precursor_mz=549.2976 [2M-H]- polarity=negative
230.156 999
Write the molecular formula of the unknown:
C16H21NO3
Which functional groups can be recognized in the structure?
carboxylic acid; amide; benzene ring
Tentative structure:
CC(C)CC1(NC(=O)c2cccc(CC(=O)O)c2)CC1
Instrument:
Bruker timsTOF Pro 2
Which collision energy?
40 eV
Collision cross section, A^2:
241.7
